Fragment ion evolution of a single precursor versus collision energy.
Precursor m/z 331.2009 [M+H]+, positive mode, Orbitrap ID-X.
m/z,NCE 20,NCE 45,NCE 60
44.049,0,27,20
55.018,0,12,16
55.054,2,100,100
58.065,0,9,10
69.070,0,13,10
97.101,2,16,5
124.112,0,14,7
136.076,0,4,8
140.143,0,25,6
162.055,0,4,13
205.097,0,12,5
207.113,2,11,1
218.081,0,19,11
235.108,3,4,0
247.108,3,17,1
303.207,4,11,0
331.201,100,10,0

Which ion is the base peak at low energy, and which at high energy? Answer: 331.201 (C19H27N2O3+) and 55.054 (C4H7+), respectively.
fragments	303.207 C18H27N2O2+; 247.108 C13H15N2O3+; 218.081 C12H12NO3+; 207.113 C11H15N2O2+; 205.097 C11H13N2O2+; 162.055 C9H8NO2+; 140.143 C9H18N+; 124.112 C8H14N+
formula	C19H26N2O3
smiles	CCOc1ccc(N2C(=O)CC(N3CCCCC3CC)C2=O)cc1
name	1-(4-ethoxyphenyl)-3-(2-ethyl-1-piperidinyl)-2,5-pyrrolidinedione
